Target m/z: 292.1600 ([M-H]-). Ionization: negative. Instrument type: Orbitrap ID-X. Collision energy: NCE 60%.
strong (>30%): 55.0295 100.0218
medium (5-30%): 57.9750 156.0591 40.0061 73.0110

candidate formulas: C14H23N5S (-0.5 ppm), C13H25ClFN3O (+0.9 ppm), C12H25FN3O2P (+1.5 ppm), C13H27NO4S (+4.1 ppm), C11H24FN5OS (-4.4 ppm); 8 CHNOPSFCl formulas within 5 ppm
formula: C14H23N5S
smiles: CCCc1nsc(N(C)Cc2cc(C(C)(C)C)n[nH]2)n1
